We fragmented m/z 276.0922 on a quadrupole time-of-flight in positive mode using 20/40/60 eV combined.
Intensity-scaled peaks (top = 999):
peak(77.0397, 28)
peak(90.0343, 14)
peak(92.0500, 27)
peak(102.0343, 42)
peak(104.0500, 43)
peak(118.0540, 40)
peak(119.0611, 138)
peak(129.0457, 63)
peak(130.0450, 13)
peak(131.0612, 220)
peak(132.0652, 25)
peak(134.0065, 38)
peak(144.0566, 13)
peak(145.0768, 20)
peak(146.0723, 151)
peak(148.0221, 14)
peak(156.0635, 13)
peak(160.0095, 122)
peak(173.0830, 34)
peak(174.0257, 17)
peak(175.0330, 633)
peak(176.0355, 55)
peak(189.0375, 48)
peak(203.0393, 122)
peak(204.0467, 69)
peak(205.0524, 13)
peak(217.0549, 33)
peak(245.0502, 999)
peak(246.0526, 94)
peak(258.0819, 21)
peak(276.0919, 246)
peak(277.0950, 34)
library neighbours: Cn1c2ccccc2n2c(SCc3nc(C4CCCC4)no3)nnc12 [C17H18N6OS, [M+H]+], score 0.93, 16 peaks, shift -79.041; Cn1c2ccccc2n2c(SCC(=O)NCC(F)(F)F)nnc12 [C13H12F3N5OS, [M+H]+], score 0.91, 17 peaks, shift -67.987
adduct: [M+H]+
neutral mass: 275.0841
formula: C12H13N5OS
smiles: CNC(=O)CSc1nnc2n(C)c3ccccc3n12
